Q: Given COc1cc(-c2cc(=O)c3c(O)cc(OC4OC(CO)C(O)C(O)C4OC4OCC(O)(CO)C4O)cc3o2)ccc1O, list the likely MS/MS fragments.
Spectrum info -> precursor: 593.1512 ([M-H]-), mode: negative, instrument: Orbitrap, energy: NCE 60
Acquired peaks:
255.0290 7 C14H7O5-
283.0237 9 C15H7O6-
284.0315 100 C15H8O6-
285.0395 6 C15H9O6-
297.0396 5 C16H9O6-
298.0471 3 C16H10O6-
299.0551 65 C16H11O6-
